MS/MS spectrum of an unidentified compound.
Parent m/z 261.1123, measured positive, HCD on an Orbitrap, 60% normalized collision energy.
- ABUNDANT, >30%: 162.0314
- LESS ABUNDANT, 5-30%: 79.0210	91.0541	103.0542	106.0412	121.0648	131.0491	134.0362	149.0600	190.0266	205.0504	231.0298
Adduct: [M+H]+
Neutral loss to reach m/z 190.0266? C5H11
Formula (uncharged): C15H16O4
Double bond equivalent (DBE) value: 8
Name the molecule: Cedrelopsin
Top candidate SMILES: COc1cc2ccc(=O)oc2c(CC=C(C)C)c1O
